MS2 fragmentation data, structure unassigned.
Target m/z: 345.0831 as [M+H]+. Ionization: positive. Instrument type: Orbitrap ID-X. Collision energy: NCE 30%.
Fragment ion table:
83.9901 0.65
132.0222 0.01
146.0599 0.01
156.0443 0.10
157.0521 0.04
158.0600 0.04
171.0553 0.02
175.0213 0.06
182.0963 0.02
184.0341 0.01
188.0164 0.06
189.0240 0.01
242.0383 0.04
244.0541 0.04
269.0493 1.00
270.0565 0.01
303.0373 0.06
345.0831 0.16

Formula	C16H16N4OS2
Smiles	Cc1c(-c2nn3c(CSC(C)C)nnc3s2)oc2ccccc12
